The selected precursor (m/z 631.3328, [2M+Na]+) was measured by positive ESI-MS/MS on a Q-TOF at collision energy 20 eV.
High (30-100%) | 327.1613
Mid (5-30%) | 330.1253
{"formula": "C13H22F2N4O2"}
